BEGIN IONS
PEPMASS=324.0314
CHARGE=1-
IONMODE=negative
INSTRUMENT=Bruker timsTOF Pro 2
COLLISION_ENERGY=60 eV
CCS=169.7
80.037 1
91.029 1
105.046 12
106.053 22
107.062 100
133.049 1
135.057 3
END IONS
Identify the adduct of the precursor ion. [M-H]-
State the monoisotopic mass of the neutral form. 325.0385
Which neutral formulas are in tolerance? C8H10F2N5O5P (-0.3 ppm), C14H13Cl2N3O2 (+0.6 ppm), C7H13Cl2N9S (-1.5 ppm); 90 CHNOPSFCl formulas within 10 ppm
What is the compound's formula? C14H13Cl2N3O2
Peak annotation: 135.057 C7H7N2O-; 107.062 C6H7N2-; 106.053 C6H6N2-; 105.046 C6H5N2-
How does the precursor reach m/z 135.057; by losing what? C7H5Cl2NO
Predicted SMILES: O=C(NC1(c2ncc[nH]2)CCOC1)c1cccc(Cl)c1Cl
